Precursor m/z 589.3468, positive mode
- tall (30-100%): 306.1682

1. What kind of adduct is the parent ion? [2M+Na]+
2. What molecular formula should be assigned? C15H25NO4
3. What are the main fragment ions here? 306.1682 C15H25NNaO4+
4. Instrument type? Bruker timsTOF Pro 2
5. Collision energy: 20/40/60 eV combined
6. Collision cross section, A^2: 229.9
